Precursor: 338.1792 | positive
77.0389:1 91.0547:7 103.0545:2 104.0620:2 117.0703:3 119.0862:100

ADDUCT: [M+H]+
CANDIDATE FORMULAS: C13H22F3N5O2 (-1.9 ppm), C18H27NO3S (+2.3 ppm), C10H23F4N5O3 (-5.3 ppm), C10H24ClN9O2 (-6.6 ppm), C18H24FNO4 (+8.9 ppm); 29 CHNOPSFCl formulas within 10 ppm
FORMULA: C18H27NO3S
FRAGMENTS: 119.0862 C9H11+, 91.0547 C7H7+
SMILES: Cc1cccc(C)c1CN(CC1CCCO1)C1CCS(=O)(=O)C1
INSTRUMENT: Bruker timsTOF Pro 2
COLLISION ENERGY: 40 eV
CCS: 176.3
